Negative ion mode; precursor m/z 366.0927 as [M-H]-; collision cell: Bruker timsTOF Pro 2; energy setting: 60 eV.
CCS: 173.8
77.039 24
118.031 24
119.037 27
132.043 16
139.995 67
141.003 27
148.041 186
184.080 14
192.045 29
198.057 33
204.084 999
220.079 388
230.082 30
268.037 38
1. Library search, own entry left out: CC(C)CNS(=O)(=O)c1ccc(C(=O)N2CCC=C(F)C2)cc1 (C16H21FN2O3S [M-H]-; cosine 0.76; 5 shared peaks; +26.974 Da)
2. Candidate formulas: C16H18FN3O4S (-0.6 ppm), C27H13NO (+0.7 ppm), C17H11F2N7O (+1.8 ppm), C14H15F2N7OS (-7.4 ppm); 116 CHNOPSFCl formulas within 10 ppm
3. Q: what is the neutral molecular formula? C16H18FN3O4S
4. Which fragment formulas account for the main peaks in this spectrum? 204.084 C12H11FNO-
5. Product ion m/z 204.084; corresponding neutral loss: C4H6N2O3S
6. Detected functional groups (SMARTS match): amide, lactam, sulfonamide, benzene ring, piperazine
7. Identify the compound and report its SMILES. N1(S(=O)(=O)c2ccc(C(=O)N3CCC=C(F)C3)cc2)CCNC(=O)C1
